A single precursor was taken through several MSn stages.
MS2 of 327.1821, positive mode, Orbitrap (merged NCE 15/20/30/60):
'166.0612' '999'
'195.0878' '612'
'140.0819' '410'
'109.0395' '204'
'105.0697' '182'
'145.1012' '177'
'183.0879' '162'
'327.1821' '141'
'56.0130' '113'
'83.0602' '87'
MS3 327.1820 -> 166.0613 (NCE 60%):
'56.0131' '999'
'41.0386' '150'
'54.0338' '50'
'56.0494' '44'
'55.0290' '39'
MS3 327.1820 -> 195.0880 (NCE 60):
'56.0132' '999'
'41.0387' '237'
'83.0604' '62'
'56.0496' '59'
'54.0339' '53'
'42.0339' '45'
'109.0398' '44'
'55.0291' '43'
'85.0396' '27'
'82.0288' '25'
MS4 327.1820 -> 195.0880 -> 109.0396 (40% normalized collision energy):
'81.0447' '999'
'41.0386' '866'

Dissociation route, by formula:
C18H23N4O2+ -(C11H15N)-> C7H8N3O2+
C18H23N4O2+ -(C10H12)-> C8H11N4O2+ -(C3H6N2O)-> C5H5N2O+
Adduct	[M+H]+
Formula	C18H22N4O2
Smiles	CC1(C)CN(C(=O)NCc2nc(C3CC3)no2)C1c1ccccc1
